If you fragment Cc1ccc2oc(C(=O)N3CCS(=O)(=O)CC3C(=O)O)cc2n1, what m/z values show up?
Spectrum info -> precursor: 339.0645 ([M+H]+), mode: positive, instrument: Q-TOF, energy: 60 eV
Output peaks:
strong (>30%): 104.0499 [C7H6N+] 105.0575 [C7H7N+] 133.0526 [C8H7NO+] 134.0604 [C8H8NO+] 147.0683 160.0762
medium (5-30%): 77.0393 106.0651 [C7H8N+]
